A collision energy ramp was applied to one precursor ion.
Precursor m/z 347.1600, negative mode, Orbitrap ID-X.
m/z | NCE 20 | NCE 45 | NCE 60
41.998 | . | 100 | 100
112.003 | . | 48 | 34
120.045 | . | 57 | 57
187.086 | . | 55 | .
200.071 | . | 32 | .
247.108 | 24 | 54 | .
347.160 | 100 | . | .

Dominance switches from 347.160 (C18H23N2O5-) to 41.998 (CNO-) across the collision energy range.
Adduct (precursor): [M-H]-. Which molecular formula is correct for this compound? C18H24N2O5. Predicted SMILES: COC(=O)C1CC(NC(=O)c2ccccc2)CN1C(=O)OC(C)(C)C.
